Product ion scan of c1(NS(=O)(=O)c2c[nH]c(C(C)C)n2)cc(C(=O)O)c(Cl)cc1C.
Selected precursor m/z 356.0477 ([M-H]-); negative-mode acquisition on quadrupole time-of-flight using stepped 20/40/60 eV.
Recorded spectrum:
HIGH (> 30 %): 108.0698, 109.0779, 124.0643, 172.0312, 276.0826, 312.0581, 356.0489
MID (5–30 %): 65.0152, 109.0412, 248.0963
LOW (≤ 5 %): 212.1180
Ion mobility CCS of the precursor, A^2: 171.1
